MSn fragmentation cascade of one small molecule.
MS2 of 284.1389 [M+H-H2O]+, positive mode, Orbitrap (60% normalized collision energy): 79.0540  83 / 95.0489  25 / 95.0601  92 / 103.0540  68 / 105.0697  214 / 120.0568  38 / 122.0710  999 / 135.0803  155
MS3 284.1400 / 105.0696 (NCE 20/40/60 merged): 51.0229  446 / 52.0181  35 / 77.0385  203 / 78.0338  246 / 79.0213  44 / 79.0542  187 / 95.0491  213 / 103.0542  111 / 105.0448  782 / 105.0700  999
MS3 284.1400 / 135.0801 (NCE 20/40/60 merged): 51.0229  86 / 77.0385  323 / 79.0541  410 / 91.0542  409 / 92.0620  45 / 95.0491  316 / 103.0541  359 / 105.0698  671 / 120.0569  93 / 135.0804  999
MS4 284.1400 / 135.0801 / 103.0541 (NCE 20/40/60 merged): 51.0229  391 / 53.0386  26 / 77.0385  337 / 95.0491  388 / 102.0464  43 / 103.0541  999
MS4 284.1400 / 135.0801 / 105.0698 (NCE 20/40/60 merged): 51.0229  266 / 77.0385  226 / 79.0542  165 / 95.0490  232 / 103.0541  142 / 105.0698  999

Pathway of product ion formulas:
C16H18N3O2+, minus C8H9N3O2 gives C8H9+
C16H18N3O2+, minus C7H7N3O gives C9H11O+, minus CH4O gives C8H7+
C16H18N3O2+, minus C7H7N3O gives C9H11O+, minus CH2O gives C8H9+
Question: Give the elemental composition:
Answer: C16H19N3O3
Question: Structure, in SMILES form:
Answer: CCc1onc(C)c1NC(=O)N1CCc2ccc(O)cc2C1
